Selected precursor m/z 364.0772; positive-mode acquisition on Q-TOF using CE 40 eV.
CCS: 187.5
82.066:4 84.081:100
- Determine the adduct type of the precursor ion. [M+H]+
- MONOISOTOPIC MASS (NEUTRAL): 363.0695
- Composition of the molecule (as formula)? C15H18BrN5O
- Assigned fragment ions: 84.081 C5H10N+; 82.066 C5H8N+
- Library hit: N-{[3-(4-bromophenyl)-1H-1,2,4-triazol-5-yl]methyl}-1-methylpyrrolidine-2-carboxamide
- Best-matching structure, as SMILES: CN1CCCC1C(=O)NCc1nc(-c2ccc(Br)cc2)n[nH]1
